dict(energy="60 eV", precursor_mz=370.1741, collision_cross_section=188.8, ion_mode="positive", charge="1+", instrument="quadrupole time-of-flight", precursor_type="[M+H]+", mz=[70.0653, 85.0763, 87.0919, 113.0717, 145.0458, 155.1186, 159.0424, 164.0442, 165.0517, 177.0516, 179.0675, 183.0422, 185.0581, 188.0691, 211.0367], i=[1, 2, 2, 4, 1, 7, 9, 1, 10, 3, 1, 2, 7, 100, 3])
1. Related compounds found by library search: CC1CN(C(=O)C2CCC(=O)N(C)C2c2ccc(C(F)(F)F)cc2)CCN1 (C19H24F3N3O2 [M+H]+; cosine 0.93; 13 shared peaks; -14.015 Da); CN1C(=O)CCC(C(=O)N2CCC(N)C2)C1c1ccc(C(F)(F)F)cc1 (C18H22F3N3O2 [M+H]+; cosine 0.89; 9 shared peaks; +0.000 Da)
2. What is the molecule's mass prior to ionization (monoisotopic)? 369.1664
3. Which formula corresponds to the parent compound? C18H22F3N3O2
4. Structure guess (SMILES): CN1C(=O)CCC(C(=O)N2CCNCC2)C1c1ccc(C(F)(F)F)cc1
